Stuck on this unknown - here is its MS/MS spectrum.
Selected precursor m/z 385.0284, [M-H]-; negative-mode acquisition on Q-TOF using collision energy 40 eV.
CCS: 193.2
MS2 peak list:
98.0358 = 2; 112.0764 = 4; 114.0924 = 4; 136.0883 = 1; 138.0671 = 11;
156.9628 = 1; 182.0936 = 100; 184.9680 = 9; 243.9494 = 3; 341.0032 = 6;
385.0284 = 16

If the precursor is [M-H]-, then M = 385.0284 + 1.0073 = 386.0357 Da.
Of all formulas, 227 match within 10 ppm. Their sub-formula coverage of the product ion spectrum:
C13H14N4O6S2 +0.5 ppm, 100%
C16H17Cl2N2O3P +0.8 ppm, 100%
C11H15ClN2O11 -2.0 ppm, 100%
C15H16Cl2N4O2S -3.7 ppm, 100%
Fragment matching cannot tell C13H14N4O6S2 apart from C15H16Cl2N4O2S; the correct formula is C15H16Cl2N4O2S (-3.7 ppm, RDBE 9).
Peak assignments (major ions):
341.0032 C13H11Cl2N4OS-, loss of C2H4O
114.0924 C6H12NO-, loss of C9H3Cl2N3OS
112.0764 C6H10NO-, loss of C9H5Cl2N3OS
Bond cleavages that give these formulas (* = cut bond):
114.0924 *N(C)CC1CC(O)C1
112.0764 *N(C)CC1CC(O)C1
The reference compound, C(C1CC(O)C1)N(C)C(=O)Nc1nnc(-c2cc(Cl)cc(Cl)c2)s1, has the formula C15H16Cl2N4O2S.
Caveat: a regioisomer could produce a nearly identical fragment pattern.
